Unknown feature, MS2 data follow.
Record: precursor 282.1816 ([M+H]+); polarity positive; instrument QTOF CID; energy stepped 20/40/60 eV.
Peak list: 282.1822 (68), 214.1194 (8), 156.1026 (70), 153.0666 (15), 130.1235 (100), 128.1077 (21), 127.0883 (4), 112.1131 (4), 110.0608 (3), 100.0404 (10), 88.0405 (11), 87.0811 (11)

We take [M+H]+, so the intact neutral weighs 282.1816 - 1.0073 = 281.1743 Da.
10 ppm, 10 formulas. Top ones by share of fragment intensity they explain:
C14H23N3O3 +1.4 ppm, 100%
C9H24ClN7O +4.4 ppm, 62%
C8H24N7O2P +5.0 ppm, 93%
Most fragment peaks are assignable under C14H23N3O3, so it is kept (+1.4 ppm, RDBE 5).
Can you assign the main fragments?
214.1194 C9H16N3O3+, loss of C5H8
156.1026 C8H14NO2+, loss of C6H10N2O
153.0666 C7H9N2O2+, loss of C7H15NO
130.1235 C7H16NO+, loss of C7H8N2O2
128.1077 C7H14NO+, loss of C7H10N2O2
112.1131 C7H14N+, loss of C7H10N2O3
100.0404 C4H6NO2+, loss of C10H18N2O
88.0405 C3H6NO2+, loss of C11H18N2O
87.0811 C5H11O+, loss of C9H13N3O2
Final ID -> CCc1noc(C)c1NC(=O)N1CCOC(C)(CC)C1 | C14H23N3O3
Be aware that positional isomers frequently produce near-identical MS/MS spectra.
